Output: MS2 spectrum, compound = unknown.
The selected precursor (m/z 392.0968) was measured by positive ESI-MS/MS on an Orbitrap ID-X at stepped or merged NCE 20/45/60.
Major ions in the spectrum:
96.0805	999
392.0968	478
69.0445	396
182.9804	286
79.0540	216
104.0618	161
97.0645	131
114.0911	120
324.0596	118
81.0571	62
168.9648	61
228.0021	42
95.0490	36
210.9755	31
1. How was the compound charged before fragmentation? [M+H]+
2. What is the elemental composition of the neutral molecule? C18H22BrN3O2
3. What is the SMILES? O=C(CCc1cccc(Br)c1)NC1CC(Cn2ccnc2)CC1O
